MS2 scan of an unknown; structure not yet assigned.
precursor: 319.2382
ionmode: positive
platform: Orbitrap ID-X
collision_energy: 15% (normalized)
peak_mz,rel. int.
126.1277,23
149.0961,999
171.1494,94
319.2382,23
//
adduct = [M+H]+
formula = C19H30N2O2
smiles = c1(C(C)NC(=O)C(N)CC2CCCCC2)cc(C)ccc1OC
